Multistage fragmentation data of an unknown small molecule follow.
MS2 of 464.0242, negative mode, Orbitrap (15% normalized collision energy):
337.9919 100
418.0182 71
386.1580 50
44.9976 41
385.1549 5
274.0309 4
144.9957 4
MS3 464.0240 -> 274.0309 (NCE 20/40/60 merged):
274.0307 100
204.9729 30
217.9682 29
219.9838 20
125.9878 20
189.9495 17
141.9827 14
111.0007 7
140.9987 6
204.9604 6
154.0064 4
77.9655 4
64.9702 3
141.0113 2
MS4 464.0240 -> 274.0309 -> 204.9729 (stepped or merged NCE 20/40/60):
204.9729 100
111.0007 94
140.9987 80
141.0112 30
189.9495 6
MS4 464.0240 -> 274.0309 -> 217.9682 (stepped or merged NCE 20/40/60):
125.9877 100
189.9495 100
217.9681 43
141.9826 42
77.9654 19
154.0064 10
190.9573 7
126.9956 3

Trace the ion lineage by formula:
C17H19ClNO8S2- -(C6H6O5S)-> C11H13ClNO3S- -(C4H7N)-> C7H6ClO3S-
C17H19ClNO8S2- -(C6H6O5S)-> C11H13ClNO3S- -(C4H8)-> C7H5ClNO3S-
What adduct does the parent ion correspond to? [M+HCOO]-
Formula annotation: C16H18ClNO6S2
What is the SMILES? COc1ccc(S(=O)(=O)N2CCC(S(=O)(=O)Cc3ccco3)C2)cc1Cl
Compound: 1-((3-chloro-4-methoxyphenyl)sulfonyl)-3-((furan-2-ylmethyl)sulfonyl)pyrrolidine
